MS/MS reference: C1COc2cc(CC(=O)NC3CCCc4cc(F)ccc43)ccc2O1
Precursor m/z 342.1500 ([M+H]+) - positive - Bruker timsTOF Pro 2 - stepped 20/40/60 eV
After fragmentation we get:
109.045 344
123.045 41
134.053 56
147.061 35
149.060 849
149.077 999
150.073 156
194.082 424
